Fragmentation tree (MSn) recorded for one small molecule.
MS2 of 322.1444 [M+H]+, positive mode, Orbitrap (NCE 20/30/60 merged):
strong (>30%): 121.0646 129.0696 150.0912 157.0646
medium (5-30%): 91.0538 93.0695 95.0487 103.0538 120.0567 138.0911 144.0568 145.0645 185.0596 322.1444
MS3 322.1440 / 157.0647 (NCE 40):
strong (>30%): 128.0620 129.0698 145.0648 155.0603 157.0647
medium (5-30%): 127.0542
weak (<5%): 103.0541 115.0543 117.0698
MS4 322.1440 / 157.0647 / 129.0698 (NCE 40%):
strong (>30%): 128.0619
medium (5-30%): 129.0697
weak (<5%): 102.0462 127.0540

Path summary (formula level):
C20H20NO3+, minus C9H11NO2 gives C11H9O+, minus CO gives C10H9+
Q: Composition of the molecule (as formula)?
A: C20H19NO3
Q: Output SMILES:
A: O=C(COc1ccc2ccccc2c1)NCCc1cccc(O)c1
